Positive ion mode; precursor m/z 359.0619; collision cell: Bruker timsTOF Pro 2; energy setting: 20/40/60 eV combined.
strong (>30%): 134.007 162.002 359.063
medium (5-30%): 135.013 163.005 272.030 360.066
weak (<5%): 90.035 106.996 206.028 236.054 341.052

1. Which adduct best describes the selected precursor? [M+H]+
2. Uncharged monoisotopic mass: 358.0543
3. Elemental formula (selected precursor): C18H16ClN2O2S+
4. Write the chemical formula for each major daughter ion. 341.052 C18H14ClN2OS+, 206.028 C10H8NO2S+, 162.002 C8H4NOS+, 134.007 C7H4NS+
5. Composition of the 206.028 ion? C10H8NO2S+
6. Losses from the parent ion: H2O (water) to 341.052
7. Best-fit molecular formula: C18H15ClN2O2S
8. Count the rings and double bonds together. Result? 12
9. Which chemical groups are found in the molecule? amide; benzene ring; morpholine; thiazole; aryl chloride
10. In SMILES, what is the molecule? O=C(c1ccc2ncsc2c1)N1CCOC(c2cccc(Cl)c2)C1
